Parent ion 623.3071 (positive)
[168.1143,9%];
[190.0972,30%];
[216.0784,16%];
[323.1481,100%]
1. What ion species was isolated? [2M+Na]+
2. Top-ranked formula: C16H20N4O2
3. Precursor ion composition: C32H40N8NaO4+
4. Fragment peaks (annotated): 323.1481 C16H20N4NaO2+; 168.1143 C8H14N3O+
5. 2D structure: Cc1cnn(C2C(O)CC2NC(=O)c2[nH]ccc2C2CC2)c1
6. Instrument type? Bruker timsTOF Pro 2
7. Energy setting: 60 eV
8. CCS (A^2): 247.0
